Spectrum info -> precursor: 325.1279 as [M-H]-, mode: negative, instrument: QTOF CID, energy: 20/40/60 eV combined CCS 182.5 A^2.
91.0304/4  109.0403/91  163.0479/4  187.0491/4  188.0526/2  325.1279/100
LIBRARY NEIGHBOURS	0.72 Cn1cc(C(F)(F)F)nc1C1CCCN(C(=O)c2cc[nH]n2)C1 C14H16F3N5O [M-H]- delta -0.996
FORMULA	C15H17F3N4O
FRAGMENTS	187.0491 C8H6F3N2-; 163.0479 C6H6F3N2-; 109.0403 C5H5N2O-; 91.0304 C5H3N2-
SMILES	Cn1cc(C(F)(F)F)nc1C1CCCN(C(=O)c2ccc[nH]2)C1
